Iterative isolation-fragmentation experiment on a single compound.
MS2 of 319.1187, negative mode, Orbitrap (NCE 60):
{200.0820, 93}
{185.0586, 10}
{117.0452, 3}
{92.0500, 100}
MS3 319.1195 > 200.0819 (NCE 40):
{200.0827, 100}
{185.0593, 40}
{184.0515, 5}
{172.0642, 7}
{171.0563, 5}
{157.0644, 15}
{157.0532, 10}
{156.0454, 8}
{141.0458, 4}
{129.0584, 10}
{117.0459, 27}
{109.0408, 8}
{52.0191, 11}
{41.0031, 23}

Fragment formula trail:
C18H15N4O2- -(C7H5NO)-> C11H10N3O-
Q: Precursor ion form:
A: [M-H]-
Q: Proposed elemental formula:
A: C18H16N4O2
Q: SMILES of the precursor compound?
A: Cn1nc(-c2cccc(NC(=O)Nc3ccccc3)c2)ccc1=O
